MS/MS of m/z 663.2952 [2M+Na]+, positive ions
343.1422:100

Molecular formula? C20H20N2O2. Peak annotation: 343.1422 C20H20N2NaO2+. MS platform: Bruker timsTOF Pro 2. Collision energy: 40 eV. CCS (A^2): 264.1.
